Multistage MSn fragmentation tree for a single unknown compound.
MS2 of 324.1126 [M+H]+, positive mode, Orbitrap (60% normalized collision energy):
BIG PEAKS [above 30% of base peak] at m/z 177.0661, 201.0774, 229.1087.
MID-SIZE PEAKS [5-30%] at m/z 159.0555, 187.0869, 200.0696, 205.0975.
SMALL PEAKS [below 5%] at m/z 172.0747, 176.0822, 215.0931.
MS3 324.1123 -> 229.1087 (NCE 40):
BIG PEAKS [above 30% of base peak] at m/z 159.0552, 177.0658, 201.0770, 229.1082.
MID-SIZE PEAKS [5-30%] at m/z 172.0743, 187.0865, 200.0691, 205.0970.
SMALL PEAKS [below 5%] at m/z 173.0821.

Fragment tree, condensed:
C13H18N5O3S+ -(CH5NO2S)-> C12H13N4O+
Deduce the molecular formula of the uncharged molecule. C13H17N5O3S
What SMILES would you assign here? CCOc1ccc2nc(NC(N)=NS(C)(=O)=O)nc(C)c2c1
